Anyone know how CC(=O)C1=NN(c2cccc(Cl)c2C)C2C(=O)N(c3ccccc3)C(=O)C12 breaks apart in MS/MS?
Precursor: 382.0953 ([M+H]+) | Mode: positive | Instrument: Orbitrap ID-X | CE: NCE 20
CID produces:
(235.063,100)[C12H12ClN2O+]  (382.095,89)[C20H17ClN3O3+]  (219.069,13)[C12H12ClN2+]  (236.048,8)  (313.074,8)[C17H14ClN2O2+]  (194.037,5)[C10H9ClNO+]  (215.082,5)[C12H11N2O2+]  (193.052,4)  (245.047,4)[C13H10ClN2O+].
